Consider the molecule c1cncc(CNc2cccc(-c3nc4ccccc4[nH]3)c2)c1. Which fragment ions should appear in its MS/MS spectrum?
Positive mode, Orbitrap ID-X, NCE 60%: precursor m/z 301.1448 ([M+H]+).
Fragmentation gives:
80.0493 <3> = C5H6N+ / 92.0493 <8> = C6H6N+ / 93.0571 <27> = C6H7N+ / 181.0762 <3> = C12H9N2+ / 182.0837 <98> = C12H10N2+ / 208.0870 <4> = C13H10N3+
209.0946 <100> = C13H11N3+
